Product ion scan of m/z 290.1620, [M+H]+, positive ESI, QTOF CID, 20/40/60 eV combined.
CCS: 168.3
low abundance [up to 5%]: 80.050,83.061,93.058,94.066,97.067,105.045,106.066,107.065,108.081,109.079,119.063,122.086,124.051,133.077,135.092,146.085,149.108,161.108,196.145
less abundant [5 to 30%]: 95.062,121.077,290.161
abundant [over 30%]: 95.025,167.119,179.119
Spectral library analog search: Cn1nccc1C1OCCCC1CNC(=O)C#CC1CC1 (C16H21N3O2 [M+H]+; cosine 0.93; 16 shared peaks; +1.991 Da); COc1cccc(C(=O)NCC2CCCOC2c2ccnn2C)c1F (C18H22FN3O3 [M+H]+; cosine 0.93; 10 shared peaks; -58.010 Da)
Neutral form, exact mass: 289.1539
Based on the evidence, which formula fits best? C14H19N5O2
Does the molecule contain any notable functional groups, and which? amide, pyrazole
Output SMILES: Cn1nccc1C1OCCCC1CNC(=O)c1cn[nH]c1
